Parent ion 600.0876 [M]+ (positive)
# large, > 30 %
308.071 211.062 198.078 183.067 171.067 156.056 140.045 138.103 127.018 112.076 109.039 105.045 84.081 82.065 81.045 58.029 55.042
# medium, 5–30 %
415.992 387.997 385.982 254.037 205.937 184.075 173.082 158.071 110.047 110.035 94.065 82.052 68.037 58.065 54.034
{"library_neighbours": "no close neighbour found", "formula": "C24H24BrClN9O3+", "precursor_ion": "C24H24BrClN9O3+", "groups": "amide, quaternary ammonium, aniline nitrogen, nitro, benzene ring, pyridine, imidazole", "smiles": "Cn1cnc([N+](=O)[O-])c1C[N+](C)(C)CC=CC(=O)Nc1cc2c(Nc3ccc(Cl)c(Br)c3)ncnc2cn1", "name": "Tarloxotinib", "instrument": "Orbitrap ID-X", "collision_energy": "NCE 60%"}
